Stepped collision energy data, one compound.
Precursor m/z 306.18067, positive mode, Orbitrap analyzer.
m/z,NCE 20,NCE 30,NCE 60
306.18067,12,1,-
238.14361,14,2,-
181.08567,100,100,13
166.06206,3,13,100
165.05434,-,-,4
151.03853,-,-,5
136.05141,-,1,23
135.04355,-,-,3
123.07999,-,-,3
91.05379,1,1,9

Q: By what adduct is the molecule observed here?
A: [M+H]+
Q: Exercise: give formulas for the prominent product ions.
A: 238.14361 C13H20NO3+; 181.08567 C10H13O3+
Q: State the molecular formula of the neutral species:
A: C16H23N3O3
Q: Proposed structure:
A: COc1ccc(CNCCCn2ccnc2)c(OC)c1OC
